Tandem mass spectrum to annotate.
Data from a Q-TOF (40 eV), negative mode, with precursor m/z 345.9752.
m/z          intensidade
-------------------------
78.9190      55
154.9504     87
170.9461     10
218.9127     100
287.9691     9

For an [M-H]- ion, the uncharged species has mass 345.9752 + 1.0073 = 346.9825 Da.
The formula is C12H14BrNO4S (-0.6 ppm, RDBE 6).
Given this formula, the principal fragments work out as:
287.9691 C10H11BrNO2S-, loss of C2H2O2
218.9127 C6H4BrO2S-, loss of C6H9NO2
154.9504 C6H4Br-, loss of C6H9NO4S
78.9190 Br-, loss of C12H13NO4S; bromide
Possible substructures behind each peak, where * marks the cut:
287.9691 *N(CC1CC1)S(=O)(=O)c1ccc(Br)cc1
218.9127 *S(=O)(=O)c1ccc(Br)cc1
154.9504 *c1ccc(Br)cc1
Structure: O=C(O)CN(CC1CC1)S(=O)(=O)c1ccc(Br)cc1 (C12H14BrNO4S).
